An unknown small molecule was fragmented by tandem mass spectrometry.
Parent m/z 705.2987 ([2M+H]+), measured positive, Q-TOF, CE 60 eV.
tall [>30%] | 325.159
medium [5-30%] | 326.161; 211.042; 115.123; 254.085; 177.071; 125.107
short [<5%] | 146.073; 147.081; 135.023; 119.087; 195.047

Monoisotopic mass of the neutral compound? 352.1457. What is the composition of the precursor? C34H49N4O8S2+. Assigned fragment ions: 254.085 C12H16NO3S+; 211.042 C10H11O3S+; 115.123 C6H15N2+. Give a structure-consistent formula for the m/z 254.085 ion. C12H16NO3S+. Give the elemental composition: C17H24N2O4S. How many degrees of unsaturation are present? 7. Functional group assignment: lactam; sulfonamide; benzene ring; piperazine. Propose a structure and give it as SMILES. C(CC)C1C(=O)NCCN1S(=O)(=O)c1cccc2c1OC(C)(C)C2. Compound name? 4-[(2,2-dimethyl-2,3-dihydro-1-benzofuran-7-yl)sulfonyl]-3-propylpiperazin-2-one.
